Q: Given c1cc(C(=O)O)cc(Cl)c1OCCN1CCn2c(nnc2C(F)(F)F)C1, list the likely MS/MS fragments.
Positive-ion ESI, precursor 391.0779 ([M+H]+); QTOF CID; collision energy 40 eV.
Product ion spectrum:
BIG PEAKS: 219.086 | MID-SIZE PEAKS: 254.058,199.017,191.055,151.036 | SMALL PEAKS: 205.070,192.062,171.021,164.044,163.049,82.066
